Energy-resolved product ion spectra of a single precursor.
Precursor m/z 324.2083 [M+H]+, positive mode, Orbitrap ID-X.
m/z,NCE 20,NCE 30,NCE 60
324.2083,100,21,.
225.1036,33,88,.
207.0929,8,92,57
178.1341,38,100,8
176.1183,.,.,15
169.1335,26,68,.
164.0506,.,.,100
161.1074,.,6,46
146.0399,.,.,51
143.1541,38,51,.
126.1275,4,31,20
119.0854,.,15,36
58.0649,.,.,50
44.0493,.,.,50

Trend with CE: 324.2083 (C17H27FN3O2+) dominant early, 164.0506 (C9H7FNO+) dominant late.
- Fragment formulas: 225.1036 C11H14FN2O2+; 207.0929 C11H12FN2O+; 178.1341 C10H16N3+; 176.1183 C10H14N3+; 169.1335 C9H17N2O+; 164.0506 C9H7FNO+; 161.1074 C10H13N2+; 146.0399 C9H5FN+
- Based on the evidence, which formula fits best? C17H26FN3O2
- SMILES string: CN(CCNC(=O)NCC(O)c1cccc(F)c1)C1CCCC1
